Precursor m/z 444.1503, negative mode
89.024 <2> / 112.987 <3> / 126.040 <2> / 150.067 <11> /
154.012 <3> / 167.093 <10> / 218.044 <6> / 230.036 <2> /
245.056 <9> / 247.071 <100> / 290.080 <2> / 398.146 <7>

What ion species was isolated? [M+HCOO]-. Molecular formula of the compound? C20H22FN5OS. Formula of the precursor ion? C21H23FN5O3S-. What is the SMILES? CC(NC(=O)NC1CCCc2nc(-c3ccc(F)cc3)sc21)c1nccn1C. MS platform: Bruker timsTOF Pro 2. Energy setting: 40 eV. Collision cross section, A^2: 208.7.
